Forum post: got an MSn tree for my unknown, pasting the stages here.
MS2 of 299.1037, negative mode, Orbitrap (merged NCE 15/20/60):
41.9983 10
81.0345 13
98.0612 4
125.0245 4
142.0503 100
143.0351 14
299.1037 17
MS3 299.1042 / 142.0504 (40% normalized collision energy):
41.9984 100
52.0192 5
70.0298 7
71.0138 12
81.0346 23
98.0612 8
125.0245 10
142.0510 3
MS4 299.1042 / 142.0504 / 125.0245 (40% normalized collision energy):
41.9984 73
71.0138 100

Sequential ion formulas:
C16H15N2O4-, minus C10H7NO gives C6H8NO3-, minus H3N gives C6H5O3-
adduct: [M-H]-
formula: C16H16N2O4
smiles: C1(C(=O)NCc2c[nH]c(=O)c3ccccc23)CCC1C(=O)O
